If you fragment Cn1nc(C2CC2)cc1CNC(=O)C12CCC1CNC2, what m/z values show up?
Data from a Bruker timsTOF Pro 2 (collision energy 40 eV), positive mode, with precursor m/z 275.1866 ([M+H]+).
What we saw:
# > 30 %
135.0922 [C8H11N2+]
# 5–30 %
94.0657 [C6H8N+], 96.0814 [C6H10N+], 123.0925 [C7H11N2+], 152.1186 [C8H14N3+]
# ≤ 5 %
77.0393 [C6H5+], 79.0546 [C6H7+], 80.0500 [C5H6N+], 93.0574 [C6H7N+], 95.0606 [C5H7N2+], 108.0810 [C7H10N+], 119.0602 [C7H7N2+], 120.0685 [C7H8N2+]
CCS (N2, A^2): 169.8
